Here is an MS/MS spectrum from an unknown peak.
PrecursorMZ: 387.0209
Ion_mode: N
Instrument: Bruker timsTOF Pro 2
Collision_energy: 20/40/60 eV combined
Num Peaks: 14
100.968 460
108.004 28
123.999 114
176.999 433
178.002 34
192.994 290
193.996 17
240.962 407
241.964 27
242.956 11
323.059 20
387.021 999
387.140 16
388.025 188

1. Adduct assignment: [M-H]-
2. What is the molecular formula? C14H11F3N4O2S2
3. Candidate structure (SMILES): Cc1ccn2c(NS(=O)(=O)c3ccc(SC(F)(F)F)cc3)nnc2c1
